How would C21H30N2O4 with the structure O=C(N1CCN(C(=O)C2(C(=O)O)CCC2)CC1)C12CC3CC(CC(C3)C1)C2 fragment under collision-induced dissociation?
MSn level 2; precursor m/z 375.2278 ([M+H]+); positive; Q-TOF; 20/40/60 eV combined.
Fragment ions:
- s (over 30%): 135.1177
- m (5 to 30%): 93.0705	195.1134	375.2283
- w (up to 5%): 79.0547	107.0863	347.2324
